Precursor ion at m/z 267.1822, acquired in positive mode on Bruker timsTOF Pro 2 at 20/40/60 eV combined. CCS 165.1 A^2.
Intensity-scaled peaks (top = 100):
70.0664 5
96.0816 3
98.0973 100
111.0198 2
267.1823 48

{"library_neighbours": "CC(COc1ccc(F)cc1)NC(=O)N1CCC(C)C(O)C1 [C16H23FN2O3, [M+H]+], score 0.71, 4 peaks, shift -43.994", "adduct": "[M+H]+", "formula": "C13H22N4O2", "smiles": "CCOc1cc(C(=O)N(C)C2CCCN(C)C2)n[nH]1"}
